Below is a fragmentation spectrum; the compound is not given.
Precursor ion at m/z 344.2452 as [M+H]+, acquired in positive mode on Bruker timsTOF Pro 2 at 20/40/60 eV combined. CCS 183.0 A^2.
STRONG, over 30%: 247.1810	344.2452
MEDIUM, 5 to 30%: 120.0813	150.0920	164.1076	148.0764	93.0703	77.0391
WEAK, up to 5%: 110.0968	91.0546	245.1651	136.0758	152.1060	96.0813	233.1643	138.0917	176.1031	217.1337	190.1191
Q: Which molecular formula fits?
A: C19H29N5O
Q: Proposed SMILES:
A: COc1c(C)cnc(CN2CCCCC2Cn2nc(C)nc2C)c1C
